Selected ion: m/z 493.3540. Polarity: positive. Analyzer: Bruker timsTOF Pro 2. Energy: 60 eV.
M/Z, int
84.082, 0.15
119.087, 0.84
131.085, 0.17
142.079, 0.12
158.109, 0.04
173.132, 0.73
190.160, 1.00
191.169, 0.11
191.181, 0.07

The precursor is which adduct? [2M+H]+
Give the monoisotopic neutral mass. 246.1732
What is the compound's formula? C15H22N2O
Peak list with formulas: 191.169 C13H21N+, 190.160 C13H20N+, 173.132 C13H17+, 158.109 C12H14+, 142.079 C11H10+, 119.087 C9H11+, 84.082 C5H10N+
Structure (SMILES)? C1(c2cccc(C)c2C)CCCCN1C(=O)CN
